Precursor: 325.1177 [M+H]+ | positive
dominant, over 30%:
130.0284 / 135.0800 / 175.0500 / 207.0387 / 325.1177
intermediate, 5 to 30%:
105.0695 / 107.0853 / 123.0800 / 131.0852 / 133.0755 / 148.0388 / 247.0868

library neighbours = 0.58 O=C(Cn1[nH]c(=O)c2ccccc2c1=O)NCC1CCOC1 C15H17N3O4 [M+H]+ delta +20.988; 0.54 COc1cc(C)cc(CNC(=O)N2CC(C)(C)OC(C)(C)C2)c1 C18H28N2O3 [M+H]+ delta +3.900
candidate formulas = C18H16N2O4 (-1.8 ppm), C11H13FN8O3 (+3.0 ppm), C18H22ClFS (-3.3 ppm), C11H21FN4O2S2 (+4.4 ppm), C12H21ClN2O6 (+5.0 ppm); 32 CHNOPSFCl formulas within 5 ppm
formula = C18H16N2O4
smiles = Cc1cc(C)cc(OCC(=O)NN2C(=O)c3ccccc3C2=O)c1
instrument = Orbitrap ID-X
collision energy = NCE 45%
